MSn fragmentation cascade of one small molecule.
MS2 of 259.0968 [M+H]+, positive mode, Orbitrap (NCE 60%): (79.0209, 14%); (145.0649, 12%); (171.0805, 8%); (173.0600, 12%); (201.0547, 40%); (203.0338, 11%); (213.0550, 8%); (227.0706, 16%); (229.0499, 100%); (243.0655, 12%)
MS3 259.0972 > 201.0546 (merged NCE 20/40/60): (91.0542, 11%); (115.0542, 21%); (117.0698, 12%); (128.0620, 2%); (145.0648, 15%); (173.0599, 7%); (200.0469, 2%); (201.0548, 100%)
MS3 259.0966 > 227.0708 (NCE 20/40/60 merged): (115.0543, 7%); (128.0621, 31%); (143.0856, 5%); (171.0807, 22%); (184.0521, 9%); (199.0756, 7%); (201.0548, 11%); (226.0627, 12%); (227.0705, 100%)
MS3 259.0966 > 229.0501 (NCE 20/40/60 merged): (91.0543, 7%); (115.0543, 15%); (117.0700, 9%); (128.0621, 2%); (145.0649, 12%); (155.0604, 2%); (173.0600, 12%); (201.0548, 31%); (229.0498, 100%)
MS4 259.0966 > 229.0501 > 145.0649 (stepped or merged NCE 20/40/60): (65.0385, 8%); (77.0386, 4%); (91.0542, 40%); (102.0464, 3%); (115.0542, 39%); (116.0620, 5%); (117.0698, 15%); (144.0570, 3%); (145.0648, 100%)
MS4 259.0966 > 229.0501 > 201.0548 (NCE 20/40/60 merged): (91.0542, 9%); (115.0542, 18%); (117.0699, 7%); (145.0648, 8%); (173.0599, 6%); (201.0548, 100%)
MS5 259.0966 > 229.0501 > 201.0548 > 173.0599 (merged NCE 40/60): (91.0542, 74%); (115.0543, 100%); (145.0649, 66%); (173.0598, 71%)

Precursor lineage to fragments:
C15H15O4+ -(C3H6O)-> C12H9O3+
C15H15O4+ -(CH4O)-> C14H11O3+
C15H15O4+ -(C2H6)-> C13H9O4+ -(CO)-> C12H9O3+ -(CO)-> C11H9O2+
Question: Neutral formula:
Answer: C15H14O4
Question: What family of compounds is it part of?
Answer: Pyranocoumarins
Question: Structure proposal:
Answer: COc1c2c(cc3oc(=O)ccc13)OC(C)(C)C=C2
Question: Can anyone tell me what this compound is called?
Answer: Xanthoxyletin
Question: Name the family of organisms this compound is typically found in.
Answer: Rutaceae
